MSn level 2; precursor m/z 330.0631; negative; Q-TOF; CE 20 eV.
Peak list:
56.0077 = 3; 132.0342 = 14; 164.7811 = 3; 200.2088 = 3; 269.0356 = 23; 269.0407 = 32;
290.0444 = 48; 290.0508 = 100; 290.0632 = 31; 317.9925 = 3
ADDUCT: [M-H]-
FORMULA: C14H13ClF3N3O
SMILES: c1c(CC(=O)NC(c2ccc(Cl)cc2)C(F)(F)F)cnn1C
